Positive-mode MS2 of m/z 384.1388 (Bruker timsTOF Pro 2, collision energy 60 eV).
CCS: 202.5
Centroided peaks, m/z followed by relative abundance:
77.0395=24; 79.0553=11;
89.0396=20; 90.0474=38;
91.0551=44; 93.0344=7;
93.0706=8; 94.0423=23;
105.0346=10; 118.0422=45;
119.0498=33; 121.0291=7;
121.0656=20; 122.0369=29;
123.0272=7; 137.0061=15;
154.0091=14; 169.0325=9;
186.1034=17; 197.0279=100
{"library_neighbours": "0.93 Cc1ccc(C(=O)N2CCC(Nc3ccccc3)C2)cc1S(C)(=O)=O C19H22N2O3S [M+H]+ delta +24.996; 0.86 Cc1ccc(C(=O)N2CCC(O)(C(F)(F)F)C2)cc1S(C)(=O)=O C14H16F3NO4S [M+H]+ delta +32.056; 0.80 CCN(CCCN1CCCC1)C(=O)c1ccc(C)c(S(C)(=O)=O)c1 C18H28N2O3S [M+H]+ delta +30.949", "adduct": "[M+H]+", "formula": "C20H21N3O3S", "fragments": "197.0279 C9H9O3S+; 91.0551 C7H7+; 90.0474 C7H6+", "smiles": "Cc1ccccc1-c1cc(NC(=O)c2ccc(C)c(S(C)(=O)=O)c2)n(C)n1"}
